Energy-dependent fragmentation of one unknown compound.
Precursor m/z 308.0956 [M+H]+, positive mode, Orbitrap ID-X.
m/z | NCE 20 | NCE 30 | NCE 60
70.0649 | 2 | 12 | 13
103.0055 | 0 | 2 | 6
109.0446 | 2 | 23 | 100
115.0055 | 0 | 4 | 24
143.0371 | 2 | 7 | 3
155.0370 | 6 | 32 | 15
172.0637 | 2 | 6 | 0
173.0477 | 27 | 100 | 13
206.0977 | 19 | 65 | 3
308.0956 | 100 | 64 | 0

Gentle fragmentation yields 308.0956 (C15H16ClFN3O+) as the main ion, while stronger fragmentation makes 109.0446 (C7H6F+) the main ion.
Composition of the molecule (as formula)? C15H15ClFN3O
What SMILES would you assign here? O=C(Cc1ccc(F)cc1)N1CC(Cn2cc(Cl)cn2)C1
